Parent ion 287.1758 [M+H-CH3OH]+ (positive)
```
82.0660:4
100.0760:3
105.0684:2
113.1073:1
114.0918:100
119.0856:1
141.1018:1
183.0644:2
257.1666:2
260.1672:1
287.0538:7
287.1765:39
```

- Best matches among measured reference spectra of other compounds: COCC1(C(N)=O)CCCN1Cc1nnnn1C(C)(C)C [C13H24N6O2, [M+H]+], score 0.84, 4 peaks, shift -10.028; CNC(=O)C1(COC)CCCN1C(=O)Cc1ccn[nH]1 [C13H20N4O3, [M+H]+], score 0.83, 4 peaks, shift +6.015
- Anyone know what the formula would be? C18H26N2O3
- Ring/double-bond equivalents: 7
- What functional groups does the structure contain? amide, methoxy, benzene ring, pyrrolidine
- Please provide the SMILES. CNC(=O)C1(COC)CCCN1C(=O)CCc1ccccc1C
- Instrument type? Bruker timsTOF Pro 2
- Collision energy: 20 eV
- Collision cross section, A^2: 163.1
